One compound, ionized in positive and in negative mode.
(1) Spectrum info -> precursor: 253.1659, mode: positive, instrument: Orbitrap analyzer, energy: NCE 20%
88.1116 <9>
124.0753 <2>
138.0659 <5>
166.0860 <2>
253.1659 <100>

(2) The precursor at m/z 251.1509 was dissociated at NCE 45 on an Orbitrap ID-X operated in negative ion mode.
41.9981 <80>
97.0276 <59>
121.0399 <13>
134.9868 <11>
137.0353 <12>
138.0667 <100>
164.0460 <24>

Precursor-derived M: 252.1586 from 253.1659 as [M+H]+, 252.1582 from 251.1509 as [M-H]-.
{"formula": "C12H20N4O2", "fragments": "from the [M-H]- precursor, 164.0460 C7H6N3O2-, 138.0667 C6H8N3O-, 121.0399 C6H5N2O-, 97.0276 C3H3N3O-, 41.9981 CNO-", "smiles": "CC(C)CCNC(=O)C1CCn2c(n[nH]c2=O)C1"}
